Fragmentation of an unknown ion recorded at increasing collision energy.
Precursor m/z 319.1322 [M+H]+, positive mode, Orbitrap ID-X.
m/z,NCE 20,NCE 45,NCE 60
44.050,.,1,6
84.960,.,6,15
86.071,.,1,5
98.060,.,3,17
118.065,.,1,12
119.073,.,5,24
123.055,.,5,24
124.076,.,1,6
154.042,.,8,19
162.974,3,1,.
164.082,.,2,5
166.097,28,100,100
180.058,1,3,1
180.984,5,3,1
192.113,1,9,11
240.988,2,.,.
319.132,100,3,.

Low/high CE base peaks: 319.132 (C16H20ClN4O+) / 166.097 (C8H12N3O+).
Suggest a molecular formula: C16H19ClN4O
What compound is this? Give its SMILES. Cc1[nH]c(N2CCN(c3cccc(Cl)c3)CC2)nc(=O)c1C
